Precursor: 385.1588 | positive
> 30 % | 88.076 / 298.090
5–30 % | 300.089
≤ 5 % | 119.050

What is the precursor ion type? [M+H]+. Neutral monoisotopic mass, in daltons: 384.1508. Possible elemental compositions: C21H24N2O3S (+2.0 ppm), C18H31ClF2S2 (-2.2 ppm), C19H26FO5P (+3.5 ppm); 112 CHNOPSFCl formulas within 10 ppm. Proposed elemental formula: C21H24N2O3S. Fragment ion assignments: 298.090 C17H16NO2S+, 88.076 C4H10NO+. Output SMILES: Cc1ccc(C(=O)Nc2sc3c(c2C(=O)N2CCOCC2)CCCC3)cc1. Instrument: Bruker timsTOF Pro 2. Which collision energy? 20 eV. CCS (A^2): 195.3.
